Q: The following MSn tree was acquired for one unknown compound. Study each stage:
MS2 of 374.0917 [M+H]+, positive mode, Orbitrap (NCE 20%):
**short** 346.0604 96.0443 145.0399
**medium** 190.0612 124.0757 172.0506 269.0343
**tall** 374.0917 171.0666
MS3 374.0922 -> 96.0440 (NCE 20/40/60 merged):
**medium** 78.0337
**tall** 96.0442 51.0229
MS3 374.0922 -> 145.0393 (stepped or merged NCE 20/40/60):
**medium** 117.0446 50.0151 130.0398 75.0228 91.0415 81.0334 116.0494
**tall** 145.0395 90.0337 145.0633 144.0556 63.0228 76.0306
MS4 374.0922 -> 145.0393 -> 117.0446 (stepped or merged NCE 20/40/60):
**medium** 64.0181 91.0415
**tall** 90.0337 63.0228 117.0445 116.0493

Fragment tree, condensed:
C16H16N5O4S+ -(C11H10N4O3S)-> C5H6NO+
Question: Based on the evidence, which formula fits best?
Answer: C16H15N5O4S
Question: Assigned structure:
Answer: O(CC)c1ncccc1S(=O)(=O)NC(=O)c1ccc(-n2cnnc2)cc1
